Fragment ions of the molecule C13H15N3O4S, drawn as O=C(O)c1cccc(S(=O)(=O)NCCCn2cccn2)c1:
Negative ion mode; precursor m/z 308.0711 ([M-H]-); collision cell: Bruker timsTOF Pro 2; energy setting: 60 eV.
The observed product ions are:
63.9619,"18" (O2S-)
64.9699,"19" (HO2S-)
67.0303,"100" (C3H3N2-)
77.0391,"3" (C6H5-)
78.9719,"6" (HNO2S-)
79.9809,"7" (H2NO2S-)
92.0501,"16" (C6H6N-)
93.0337,"6" (C6H5O-)
141.0006,"4" (C6H5O2S-)
156.0102,"4"
